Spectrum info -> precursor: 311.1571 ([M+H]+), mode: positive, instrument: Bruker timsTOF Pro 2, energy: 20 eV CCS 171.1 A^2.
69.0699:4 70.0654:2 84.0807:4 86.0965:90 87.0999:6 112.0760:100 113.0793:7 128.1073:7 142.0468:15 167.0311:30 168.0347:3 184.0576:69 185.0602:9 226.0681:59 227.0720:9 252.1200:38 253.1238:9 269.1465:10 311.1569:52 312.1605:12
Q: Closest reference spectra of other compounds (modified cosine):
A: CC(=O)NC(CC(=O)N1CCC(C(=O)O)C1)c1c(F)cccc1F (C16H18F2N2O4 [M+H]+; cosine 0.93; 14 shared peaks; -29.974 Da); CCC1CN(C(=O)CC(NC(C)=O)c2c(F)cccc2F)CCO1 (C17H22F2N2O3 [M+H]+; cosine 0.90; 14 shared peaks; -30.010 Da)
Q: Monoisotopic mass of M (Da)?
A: 310.1493
Q: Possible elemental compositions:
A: C11H26N4O2S2 (+0.3 ppm), C11H18N8O3 (-1.2 ppm), C16H20F2N2O2 (+1.7 ppm), C11H23FN4O3S (+7.5 ppm), C22H18N2 (+9.1 ppm); 28 CHNOPSFCl formulas within 10 ppm
Q: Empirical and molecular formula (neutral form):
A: C16H20F2N2O2
Q: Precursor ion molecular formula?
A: C16H21F2N2O2+
Q: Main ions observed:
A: 269.1465 C14H19F2N2O+; 252.1200 C14H16F2NO+; 226.0681 C11H10F2NO2+; 184.0576 C9H8F2NO+; 167.0311 C9H5F2O+; 142.0468 C7H6F2N+; 112.0760 C6H10NO+; 86.0965 C5H12N+
Q: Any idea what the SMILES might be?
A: CC(=O)NC(CC(=O)N1CCCC1C)c1ccc(F)cc1F
